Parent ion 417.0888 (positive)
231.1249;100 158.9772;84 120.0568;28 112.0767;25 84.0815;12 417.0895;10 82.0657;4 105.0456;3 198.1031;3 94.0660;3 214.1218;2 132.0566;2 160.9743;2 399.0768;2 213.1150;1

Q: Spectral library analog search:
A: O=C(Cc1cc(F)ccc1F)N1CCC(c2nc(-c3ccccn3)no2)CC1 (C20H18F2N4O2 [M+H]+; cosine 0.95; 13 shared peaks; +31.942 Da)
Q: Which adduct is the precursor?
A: [M+H]+
Q: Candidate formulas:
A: C20H18Cl2N4O2 (+2.0 ppm), C18H19ClF6S (+3.6 ppm), C19H23ClFO3PS (+8.9 ppm); 277 CHNOPSFCl formulas within 10 ppm
Q: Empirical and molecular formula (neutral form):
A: C20H18Cl2N4O2
Q: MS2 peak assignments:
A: 231.1249 C12H15N4O+; 198.1031 C12H12N3+; 158.9772 C7H5Cl2+; 112.0767 C6H10NO+; 84.0815 C5H10N+; 82.0657 C5H8N+
Q: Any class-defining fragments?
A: 84.0815 = tetrahydropyridinium (piperidine type)
Q: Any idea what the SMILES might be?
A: O=C(Cc1c(Cl)cccc1Cl)N1CCC(c2nc(-c3ccccn3)no2)CC1
Q: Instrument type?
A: Bruker timsTOF Pro 2
Q: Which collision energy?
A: 40 eV
Q: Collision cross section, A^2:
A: 181.3
